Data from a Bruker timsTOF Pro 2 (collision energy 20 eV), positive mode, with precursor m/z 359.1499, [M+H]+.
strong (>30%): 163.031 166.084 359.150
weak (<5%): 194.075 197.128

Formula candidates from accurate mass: C16H18F4N4O (+2.7 ppm), C11H19FN10OS (-6.1 ppm), C16H24FN2O4P (-8.8 ppm), C14H27ClO8 (+8.9 ppm); 77 CHNOPSFCl formulas within 10 ppm
So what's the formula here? C16H18F4N4O
What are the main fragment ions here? 166.084 C7H11F3N+, 163.031 C8H4FN2O+
What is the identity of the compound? 4-fluoro-N-methyl-N-[1-(2,2,2-trifluoroethyl)piperidin-4-yl]-1H-1,3-benzodiazole-5-carboxamide
Any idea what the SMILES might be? CN(C(=O)c1ccc2[nH]cnc2c1F)C1CCN(CC(F)(F)F)CC1
